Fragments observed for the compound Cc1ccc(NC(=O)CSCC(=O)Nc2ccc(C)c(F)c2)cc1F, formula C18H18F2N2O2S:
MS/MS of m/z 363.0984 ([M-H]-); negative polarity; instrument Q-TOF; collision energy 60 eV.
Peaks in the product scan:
peak 72.977 I=6
peak 104.051 I=11
peak 124.057 I=100
peak 148.055 I=5
peak 158.061 I=2
peak 162.036 I=37
peak 163.044 I=39
peak 168.030 I=15
peak 176.016 I=16
peak 176.052 I=4
CCS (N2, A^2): 190.2
